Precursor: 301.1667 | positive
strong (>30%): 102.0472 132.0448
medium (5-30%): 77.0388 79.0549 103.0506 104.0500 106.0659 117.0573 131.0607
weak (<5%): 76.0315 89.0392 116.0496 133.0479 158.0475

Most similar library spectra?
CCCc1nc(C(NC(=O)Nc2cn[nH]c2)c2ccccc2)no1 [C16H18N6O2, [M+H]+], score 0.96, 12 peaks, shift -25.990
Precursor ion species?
[M+H]+
Exact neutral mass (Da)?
300.1586
Candidate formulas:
C16H20N4O2 (+2.7 ppm), C11H21ClN8 (+5.5 ppm), C8H25ClN8S (-5.7 ppm), C13H26F2O3S (+7.8 ppm), C13H24N4O2S (-8.6 ppm); 25 CHNOPSFCl formulas within 10 ppm
From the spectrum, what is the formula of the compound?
C16H20N4O2
Write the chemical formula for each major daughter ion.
132.0448 C8H6NO+, 131.0607 C8H7N2+, 117.0573 C8H7N+, 106.0659 C7H8N+, 104.0500 C7H6N+, 79.0549 C6H7+, 77.0388 C6H5+
Diagnostic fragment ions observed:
77.0388 = phenyl
Can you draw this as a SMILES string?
CCCc1nc(C(NC(=O)NC2CC2)c2ccccc2)no1
Instrument:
Bruker timsTOF Pro 2
Energy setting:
60 eV
Collision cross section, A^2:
260.6
